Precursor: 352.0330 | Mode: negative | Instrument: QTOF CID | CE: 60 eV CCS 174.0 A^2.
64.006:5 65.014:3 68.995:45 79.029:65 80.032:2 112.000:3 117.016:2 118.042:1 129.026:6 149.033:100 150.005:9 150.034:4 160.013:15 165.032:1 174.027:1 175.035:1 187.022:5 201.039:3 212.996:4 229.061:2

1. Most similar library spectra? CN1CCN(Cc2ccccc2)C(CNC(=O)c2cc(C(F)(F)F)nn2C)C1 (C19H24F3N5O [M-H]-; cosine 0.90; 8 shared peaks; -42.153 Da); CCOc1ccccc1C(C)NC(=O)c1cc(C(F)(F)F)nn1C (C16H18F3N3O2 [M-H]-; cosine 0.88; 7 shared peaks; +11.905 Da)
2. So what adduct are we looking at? [M-H]-
3. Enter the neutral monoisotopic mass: 353.0406
4. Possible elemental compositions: C10H10F3N5O4S (-0.8 ppm), C13H12FN5O2S2 (-3.9 ppm), C14H18Cl2FNO2S (-4.7 ppm), C9H13Cl2F4N5O (-8.6 ppm), C8H14ClF2N3O8 (-9.8 ppm); 126 CHNOPSFCl formulas within 10 ppm
5. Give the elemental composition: C10H10F3N5O4S
6. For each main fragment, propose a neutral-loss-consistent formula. 212.996 C5H4F3N2O2S-; 149.033 C5H4F3N2-; 129.026 C5H3F2N2-; 79.029 C4H3N2-; 68.995 CF3-
7. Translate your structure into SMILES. C(=O)(O)c1c(NS(=O)(=O)c2cc(C(F)(F)F)nn2C)cnn1C
